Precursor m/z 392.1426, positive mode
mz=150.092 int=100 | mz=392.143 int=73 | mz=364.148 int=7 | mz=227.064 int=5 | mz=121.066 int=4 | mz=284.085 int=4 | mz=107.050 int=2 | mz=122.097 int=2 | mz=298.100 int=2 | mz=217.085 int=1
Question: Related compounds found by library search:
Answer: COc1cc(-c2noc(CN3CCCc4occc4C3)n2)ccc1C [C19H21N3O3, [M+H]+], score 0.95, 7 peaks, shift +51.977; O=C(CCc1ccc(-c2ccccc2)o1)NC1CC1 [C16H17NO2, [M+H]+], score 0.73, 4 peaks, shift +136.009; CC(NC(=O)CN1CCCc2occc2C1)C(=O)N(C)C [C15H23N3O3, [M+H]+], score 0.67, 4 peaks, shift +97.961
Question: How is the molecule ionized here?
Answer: [M+H]+
Question: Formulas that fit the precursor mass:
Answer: C21H23ClFNO3 (+0.7 ppm), C11H26FN5O5S2 (-1.6 ppm), C19H19F2N3O4 (+2.5 ppm), C11H27ClFN7OS2 (-9.7 ppm); 125 CHNOPSFCl formulas within 10 ppm
Question: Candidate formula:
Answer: C19H19F2N3O4
Question: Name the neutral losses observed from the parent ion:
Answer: CO (carbon monoxide) to 364.148
Question: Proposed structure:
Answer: c12occc1CN(Cc1nc(-c3ccc(OC(F)F)c(OC)c3)no1)CCC2
Question: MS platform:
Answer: Bruker timsTOF Pro 2
Question: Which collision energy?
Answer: 20 eV
Question: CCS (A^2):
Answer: 198.0
